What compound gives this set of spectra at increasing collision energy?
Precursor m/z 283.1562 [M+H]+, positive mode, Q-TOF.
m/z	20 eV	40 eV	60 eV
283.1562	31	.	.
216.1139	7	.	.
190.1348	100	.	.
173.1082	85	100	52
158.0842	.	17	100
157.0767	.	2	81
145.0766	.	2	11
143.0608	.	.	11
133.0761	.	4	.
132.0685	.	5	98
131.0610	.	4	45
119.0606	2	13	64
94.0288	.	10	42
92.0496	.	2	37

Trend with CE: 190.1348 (C11H16N3+) dominant early, 158.0842 (C10H10N2+) dominant late.
Fragments: 190.1348 C11H16N3+; 173.1082 C11H13N2+; 158.0842 C10H10N2+; 157.0767 C10H9N2+; 145.0766 C9H9N2+; 132.0685 C8H8N2+; 131.0610 C8H7N2+; 119.0606 C7H7N2+
Formula: C16H18N4O
Smiles: CC(C)C(NC(=O)c1ccc[nH]1)c1nc2ccccc2[nH]1
Name: N-[1-(1H-1,3-benzodiazol-2-yl)-2-methylpropyl]-1H-pyrrole-2-carboxamide
